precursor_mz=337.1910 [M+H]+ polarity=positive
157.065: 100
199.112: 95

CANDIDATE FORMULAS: C21H24N2O2 (-0.2 ppm), C12H26FN6O2P (-0.5 ppm), C16H25ClN6 (+2.4 ppm), C18H25FN2O3 (-3.6 ppm); 15 CHNOPSFCl formulas within 5 ppm
FORMULA: C21H24N2O2
PRECURSOR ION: C21H25N2O2+
FRAGMENTS: 199.112 C14H15O+, 157.065 C11H9O+
SMILES: c1(OC(C)C)ccc2ccccc2c1CNCCOc1ccccn1
INSTRUMENT: Orbitrap ID-X
COLLISION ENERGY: 20% (normalized)
